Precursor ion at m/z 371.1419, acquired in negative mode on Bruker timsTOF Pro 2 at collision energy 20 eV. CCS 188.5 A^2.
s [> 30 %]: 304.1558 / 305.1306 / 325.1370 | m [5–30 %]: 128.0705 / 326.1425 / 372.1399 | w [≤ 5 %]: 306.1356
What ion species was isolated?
[M+HCOO]-
Proposed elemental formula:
C16H20F2N2O3
What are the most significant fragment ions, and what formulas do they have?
325.1370 C16H19F2N2O3-, 305.1306 C16H18FN2O3-, 128.0705 C6H10NO2-
Report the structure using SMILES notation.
Fc1c(F)cccc1CCC(=O)NC1CCN(C(=O)OC)CC1
